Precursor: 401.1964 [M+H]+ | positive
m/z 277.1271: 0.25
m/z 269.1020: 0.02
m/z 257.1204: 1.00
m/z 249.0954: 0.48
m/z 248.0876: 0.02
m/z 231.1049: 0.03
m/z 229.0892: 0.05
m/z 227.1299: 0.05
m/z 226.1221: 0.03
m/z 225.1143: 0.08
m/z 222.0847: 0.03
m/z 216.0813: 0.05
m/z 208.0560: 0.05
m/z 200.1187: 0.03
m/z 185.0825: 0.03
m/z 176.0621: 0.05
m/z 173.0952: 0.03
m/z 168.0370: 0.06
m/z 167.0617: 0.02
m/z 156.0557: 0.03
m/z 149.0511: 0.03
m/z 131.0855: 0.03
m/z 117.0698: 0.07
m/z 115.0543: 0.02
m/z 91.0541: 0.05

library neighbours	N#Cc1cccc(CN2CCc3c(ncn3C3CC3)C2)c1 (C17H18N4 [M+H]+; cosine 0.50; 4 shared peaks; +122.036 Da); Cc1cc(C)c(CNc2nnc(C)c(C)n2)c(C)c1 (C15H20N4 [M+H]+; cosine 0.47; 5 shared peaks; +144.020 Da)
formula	C22H23F3N4
groups	benzene ring; pyridine; piperidine; trifluoromethyl
smiles	FC(F)(F)c1c(N2CCC(c3ccccc3)CC2)ccn2c(CC3CC3)nnc12
instrument	Orbitrap ID-X
collision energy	NCE 60
